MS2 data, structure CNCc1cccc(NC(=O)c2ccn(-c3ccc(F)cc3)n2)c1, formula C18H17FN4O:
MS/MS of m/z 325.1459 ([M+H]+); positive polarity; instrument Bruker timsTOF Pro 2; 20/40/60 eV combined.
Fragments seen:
strong (>30%): 294.106 [C17H13FN3O+]
medium (5-30%): 130.066 189.047 [C10H6FN2O+] 251.098
weak (<5%): 95.030 [C6H4F+] 103.055 109.046 [C7H6F+] 122.041 132.045 [C8H6NO+] 134.041 135.048 158.057 236.077 249.084 250.088 252.091 276.094 [C17H11FN3+] 325.147 [C18H18FN4O+]
Ion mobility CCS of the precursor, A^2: 192.4
